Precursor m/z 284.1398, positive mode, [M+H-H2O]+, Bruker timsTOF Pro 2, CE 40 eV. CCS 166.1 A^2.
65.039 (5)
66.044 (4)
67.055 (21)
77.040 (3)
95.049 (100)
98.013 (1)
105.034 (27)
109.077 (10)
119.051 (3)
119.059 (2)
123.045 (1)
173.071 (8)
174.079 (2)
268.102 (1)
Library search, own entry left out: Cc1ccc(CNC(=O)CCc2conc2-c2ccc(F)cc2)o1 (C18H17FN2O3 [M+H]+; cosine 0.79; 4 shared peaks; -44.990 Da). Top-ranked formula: C16H19N3O3. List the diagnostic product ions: 77.040 = phenyl. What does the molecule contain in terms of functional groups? amide; alcohol; benzene ring. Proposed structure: C(=O)(NC(C)c1noc(-c2ccccc2)n1)C1(O)CCCC1. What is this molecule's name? 1-hydroxy-N-[1-(5-phenyl-1,2,4-oxadiazol-3-yl)ethyl]cyclopentane-1-carboxamide.
